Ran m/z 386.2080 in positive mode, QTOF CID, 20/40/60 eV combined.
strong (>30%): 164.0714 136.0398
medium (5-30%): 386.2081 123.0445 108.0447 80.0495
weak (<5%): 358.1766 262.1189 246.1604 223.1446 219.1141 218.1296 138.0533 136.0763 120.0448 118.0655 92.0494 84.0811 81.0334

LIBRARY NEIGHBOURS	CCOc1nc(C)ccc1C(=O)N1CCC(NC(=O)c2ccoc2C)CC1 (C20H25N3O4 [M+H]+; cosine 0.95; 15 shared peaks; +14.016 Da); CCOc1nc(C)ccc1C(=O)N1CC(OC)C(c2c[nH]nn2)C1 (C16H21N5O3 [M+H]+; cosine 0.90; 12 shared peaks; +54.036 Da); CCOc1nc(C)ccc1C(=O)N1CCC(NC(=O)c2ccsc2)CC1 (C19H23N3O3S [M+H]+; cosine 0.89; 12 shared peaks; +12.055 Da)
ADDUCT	[M+H]+
CANDIDATE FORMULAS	C21H27N3O4 (+1.5 ppm), C11H28FN9O3S (-3.3 ppm), C12H32N7O3PS (-4.6 ppm); 62 CHNOPSFCl formulas within 10 ppm
FORMULA	C21H27N3O4
PRECURSOR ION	C21H28N3O4+
FRAGMENTS	164.0714 C9H10NO2+; 136.0398 C7H6NO2+; 123.0445 C7H7O2+; 108.0447 C6H6NO+; 80.0495 C5H6N+
SMILES	c1c(C)oc(C)c1C(=O)NC1CCN(C(=O)c2ccc(C)nc2OCC)CC1
NAME	N-[1-(2-ethoxy-6-methylpyridine-3-carbonyl)piperidin-4-yl]-2,5-dimethylfuran-3-carboxamide
